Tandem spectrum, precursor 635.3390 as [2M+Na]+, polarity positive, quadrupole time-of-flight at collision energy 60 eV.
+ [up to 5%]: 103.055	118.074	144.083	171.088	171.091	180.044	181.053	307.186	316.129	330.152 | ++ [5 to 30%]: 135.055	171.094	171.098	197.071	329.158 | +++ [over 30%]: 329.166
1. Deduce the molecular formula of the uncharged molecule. C17H23FN2O2
2. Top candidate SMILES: CC(=O)Nc1ccc(F)c(C(=O)NCCCC2CCCC2)c1
